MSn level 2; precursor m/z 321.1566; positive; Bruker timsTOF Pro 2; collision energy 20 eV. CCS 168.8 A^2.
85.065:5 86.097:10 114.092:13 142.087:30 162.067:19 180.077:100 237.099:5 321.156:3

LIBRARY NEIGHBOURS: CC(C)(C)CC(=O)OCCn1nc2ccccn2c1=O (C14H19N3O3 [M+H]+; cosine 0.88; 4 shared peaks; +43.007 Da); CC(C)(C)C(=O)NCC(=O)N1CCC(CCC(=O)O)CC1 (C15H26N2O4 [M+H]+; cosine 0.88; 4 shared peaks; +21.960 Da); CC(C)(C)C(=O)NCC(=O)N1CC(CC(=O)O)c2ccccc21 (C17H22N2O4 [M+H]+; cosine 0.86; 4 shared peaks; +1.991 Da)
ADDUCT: [M+H]+
FORMULA: C15H20N4O4
PRECURSOR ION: C15H21N4O4+
FRAGMENTS: 180.077 C8H10N3O2+; 162.067 C8H8N3O+; 142.087 C7H12NO2+
GROUPS: ester; amide; pyridine
NAME: 2-{3-oxo-2H,3H-[1,2,4]triazolo[4,3-a]pyridin-2-yl}ethyl 2-(2-methylbutanamido)acetate
SMILES: CCC(C)C(=O)NCC(=O)OCCn1nc2ccccn2c1=O
